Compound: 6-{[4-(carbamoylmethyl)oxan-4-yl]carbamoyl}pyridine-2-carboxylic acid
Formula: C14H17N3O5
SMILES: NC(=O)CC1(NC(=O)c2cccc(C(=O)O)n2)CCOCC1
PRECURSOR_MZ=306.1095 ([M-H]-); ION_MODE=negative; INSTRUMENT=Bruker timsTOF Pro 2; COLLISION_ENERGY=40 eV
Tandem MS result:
<p m="121.0412" h="1000"/> [C6H5N2O-],
<p m="173.0718" h="674"/> [C10H9N2O-],
<p m="110.0608" h="361"/> [C6H8NO-],
<p m="92.0502" h="230"/> [C6H6N-],
<p m="120.0444" h="203"/> [C7H6NO-],
<p m="244.1069" h="137"/>,
<p m="262.1219" h="74"/> [C13H16N3O3-],
<p m="81.0215" h="63"/>
